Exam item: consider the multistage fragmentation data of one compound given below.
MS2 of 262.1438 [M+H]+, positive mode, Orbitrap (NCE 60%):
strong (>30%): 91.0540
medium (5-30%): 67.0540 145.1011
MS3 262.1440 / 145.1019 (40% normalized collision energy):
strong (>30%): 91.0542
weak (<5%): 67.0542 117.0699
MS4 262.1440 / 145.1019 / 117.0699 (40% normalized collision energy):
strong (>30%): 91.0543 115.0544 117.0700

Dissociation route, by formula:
C15H20NO3+, minus C4H7NO3 gives C11H13+, minus C2H4 gives C9H9+
1. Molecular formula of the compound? C15H19NO3
2. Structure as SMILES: CN(CC(=O)O)C(=O)C1(c2ccccc2)CCCC1
3. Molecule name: 2-[N-methyl-1-(1-phenylcyclopentyl)formamido]acetic acid
